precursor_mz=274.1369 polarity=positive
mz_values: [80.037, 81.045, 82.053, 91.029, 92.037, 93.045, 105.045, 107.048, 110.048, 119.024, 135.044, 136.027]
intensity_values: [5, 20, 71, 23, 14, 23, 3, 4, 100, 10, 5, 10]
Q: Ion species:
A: [M+H]+
Q: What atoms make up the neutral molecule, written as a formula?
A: C12H17F2N3O2
Q: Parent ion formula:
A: C12H18F2N3O2+
Q: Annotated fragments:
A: 93.045 C5H5N2+, 92.037 C5H4N2+, 91.029 C5H3N2+, 82.053 C4H6N2+, 81.045 C4H5N2+
Q: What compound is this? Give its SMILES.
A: CC(C)N(C)C(=O)Nc1cccnc1OCC(F)F
Q: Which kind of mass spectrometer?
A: Bruker timsTOF Pro 2
Q: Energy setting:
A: 60 eV
Q: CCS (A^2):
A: 156.3
